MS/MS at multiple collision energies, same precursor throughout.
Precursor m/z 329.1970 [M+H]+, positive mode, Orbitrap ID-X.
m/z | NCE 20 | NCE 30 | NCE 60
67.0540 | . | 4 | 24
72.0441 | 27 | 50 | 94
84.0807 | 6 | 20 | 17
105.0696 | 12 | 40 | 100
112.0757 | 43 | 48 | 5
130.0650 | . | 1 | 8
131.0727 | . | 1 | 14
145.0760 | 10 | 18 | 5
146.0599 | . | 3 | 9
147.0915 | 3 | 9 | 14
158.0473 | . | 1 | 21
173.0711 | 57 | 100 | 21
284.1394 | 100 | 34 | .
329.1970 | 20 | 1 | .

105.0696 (C8H9+) becomes the base peak at high energy, while 284.1394 (C16H18N3O2+) holds that role at low energy.
FORMULA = C18H24N4O2
NAME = N,N-dimethyl-4-{3-[(2-methylphenyl)methyl]-1,2,4-oxadiazol-5-yl}piperidine-1-carboxamide
SMILES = Cc1ccccc1Cc1noc(C2CCN(C(=O)N(C)C)CC2)n1
